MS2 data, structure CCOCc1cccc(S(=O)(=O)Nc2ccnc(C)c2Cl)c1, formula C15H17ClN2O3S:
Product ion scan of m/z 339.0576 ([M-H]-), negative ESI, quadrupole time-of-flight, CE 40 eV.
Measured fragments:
140.014 62, 141.022 63 C6H6ClN2-, 194.085 23, 195.093 7, 258.047 9 C13H10N2O2S-, 275.095 12, 294.024 91 C13H11ClN2O2S-, 339.057 100 C15H16ClN2O3S-
